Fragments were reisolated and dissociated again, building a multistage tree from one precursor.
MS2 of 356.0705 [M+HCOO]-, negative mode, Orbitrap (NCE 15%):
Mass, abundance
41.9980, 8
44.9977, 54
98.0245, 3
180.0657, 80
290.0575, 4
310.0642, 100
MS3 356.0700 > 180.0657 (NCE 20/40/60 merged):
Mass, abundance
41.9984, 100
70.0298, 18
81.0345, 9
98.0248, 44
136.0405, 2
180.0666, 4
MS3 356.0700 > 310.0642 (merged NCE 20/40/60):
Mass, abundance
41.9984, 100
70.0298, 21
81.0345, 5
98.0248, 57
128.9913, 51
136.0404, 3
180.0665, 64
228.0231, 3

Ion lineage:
C16H16ClFNO5- -(C7H6ClFO2)-> C9H10NO3-
C16H16ClFNO5- -(CH2O2)-> C15H14ClFNO3-
Question: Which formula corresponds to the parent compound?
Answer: C15H15ClFNO3
Question: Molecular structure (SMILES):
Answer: CC(O)(CNC(=O)c1c(F)cccc1Cl)Cc1ccco1
